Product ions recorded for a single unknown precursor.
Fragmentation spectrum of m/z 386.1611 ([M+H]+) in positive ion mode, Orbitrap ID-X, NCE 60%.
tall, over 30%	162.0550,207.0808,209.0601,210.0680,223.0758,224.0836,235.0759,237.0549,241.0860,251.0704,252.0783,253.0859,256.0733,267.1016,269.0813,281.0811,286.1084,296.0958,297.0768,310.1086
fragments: 269.0813 C16H13O4+, 253.0859 C16H13O3+, 252.0783 C16H12O3+, 235.0759 C16H11O2+, 224.0836 C15H12O2+
formula: C21H23NO6
rdbe: 11
class: Hydrocarbon derivatives > Tropones
name: 3-Desmethylcolchicine
smiles: COc1c(O)cc2c(c1OC)-c1ccc(OC)c(=O)cc1C(NC(C)=O)CC2
